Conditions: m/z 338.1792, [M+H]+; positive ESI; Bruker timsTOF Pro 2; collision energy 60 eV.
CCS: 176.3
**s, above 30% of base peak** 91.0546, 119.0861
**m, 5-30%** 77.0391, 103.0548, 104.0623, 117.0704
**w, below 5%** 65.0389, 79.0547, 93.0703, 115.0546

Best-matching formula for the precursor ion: C18H28NO3S+. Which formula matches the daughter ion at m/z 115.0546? C9H7+. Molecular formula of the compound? C18H27NO3S. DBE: 6. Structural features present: tertiary amine, benzene ring. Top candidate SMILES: Cc1cccc(C)c1CN(CC1CCCO1)C1CCS(=O)(=O)C1. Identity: 3-{[(2,6-dimethylphenyl)methyl][(oxolan-2-yl)methyl]amino}-1lambda6-thiolane-1,1-dione.
